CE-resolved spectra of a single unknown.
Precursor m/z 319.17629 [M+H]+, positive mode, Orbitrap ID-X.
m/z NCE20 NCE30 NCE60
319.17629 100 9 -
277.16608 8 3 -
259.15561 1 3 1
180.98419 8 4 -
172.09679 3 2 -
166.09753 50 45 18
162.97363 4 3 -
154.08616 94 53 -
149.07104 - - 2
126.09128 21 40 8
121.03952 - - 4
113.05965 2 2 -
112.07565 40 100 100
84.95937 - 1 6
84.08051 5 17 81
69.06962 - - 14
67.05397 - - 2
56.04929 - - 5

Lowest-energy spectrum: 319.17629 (C16H23N4O3+) on top. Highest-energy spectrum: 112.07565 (C6H10NO+) on top.
Fragmentation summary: 166.09753 C8H12N3O+; 154.08616 C8H12NO2+; 126.09128 C7H12NO+; 112.07565 C6H10NO+; 84.08051 C5H10N+; 69.06962 C5H9+. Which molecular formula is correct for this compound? C16H22N4O3. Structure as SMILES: CC(=O)N1CCCC(C(=O)Nc2cc(C(=O)N(C)C)ccn2)C1.
